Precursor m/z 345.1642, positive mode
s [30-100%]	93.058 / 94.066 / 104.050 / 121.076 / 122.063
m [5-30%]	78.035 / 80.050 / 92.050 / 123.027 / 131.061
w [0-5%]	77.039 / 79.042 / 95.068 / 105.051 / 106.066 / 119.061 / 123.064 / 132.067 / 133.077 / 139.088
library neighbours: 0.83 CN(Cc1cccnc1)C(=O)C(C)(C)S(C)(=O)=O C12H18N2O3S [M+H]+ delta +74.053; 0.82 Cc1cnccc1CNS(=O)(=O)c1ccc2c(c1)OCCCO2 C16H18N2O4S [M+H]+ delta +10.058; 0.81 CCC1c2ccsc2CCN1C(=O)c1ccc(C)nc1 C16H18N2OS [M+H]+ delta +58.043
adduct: [M+H]+
formula: C19H24N2O2S
fragments: 121.076 C7H9N2+; 94.066 C6H8N+; 93.058 C6H7N+
groups: amide, alcohol, thioether, benzene ring, pyridine
smiles: CC(C)(C)c1ccc(SCC(=O)NC(CO)c2ccccn2)cc1
instrument: Bruker timsTOF Pro 2
collision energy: 60 eV
ccs: 183.0
